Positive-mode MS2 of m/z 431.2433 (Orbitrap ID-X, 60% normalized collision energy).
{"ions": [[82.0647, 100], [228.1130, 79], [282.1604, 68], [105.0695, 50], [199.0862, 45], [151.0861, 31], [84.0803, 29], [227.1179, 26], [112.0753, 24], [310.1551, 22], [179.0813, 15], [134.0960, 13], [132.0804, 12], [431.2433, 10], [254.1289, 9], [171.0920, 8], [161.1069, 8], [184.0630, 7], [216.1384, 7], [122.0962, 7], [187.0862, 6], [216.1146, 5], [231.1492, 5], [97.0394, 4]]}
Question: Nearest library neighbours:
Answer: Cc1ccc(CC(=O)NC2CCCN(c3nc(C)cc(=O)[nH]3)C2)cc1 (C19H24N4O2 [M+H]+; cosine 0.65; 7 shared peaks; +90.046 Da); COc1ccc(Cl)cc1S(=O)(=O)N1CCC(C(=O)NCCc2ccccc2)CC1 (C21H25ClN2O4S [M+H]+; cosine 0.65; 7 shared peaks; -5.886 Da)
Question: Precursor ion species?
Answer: [M+H]+
Question: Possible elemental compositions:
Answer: C18H34N6O4S (-0.5 ppm), C26H30N4O2 (-2.0 ppm), C23H31FN4O3 (-4.6 ppm), C22H39Cl2F3 (-4.8 ppm); 53 CHNOPSFCl formulas within 5 ppm
Question: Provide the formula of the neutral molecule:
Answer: C26H30N4O2
Question: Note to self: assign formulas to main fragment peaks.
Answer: 282.1604 C17H20N3O+; 228.1130 C13H14N3O+; 227.1179 C14H15N2O+; 199.0862 C12H11N2O+; 151.0861 C8H11N2O+; 105.0695 C8H9+; 84.0803 C5H10N+; 82.0647 C5H8N+
Question: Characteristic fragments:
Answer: 84.0803 = tetrahydropyridinium (piperidine type)
Question: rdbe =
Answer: 14
Question: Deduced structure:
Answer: Cc1cc(C)cc(Oc2cc(N3CCC(C(=O)NCCc4ccccc4)CC3)ncn2)c1
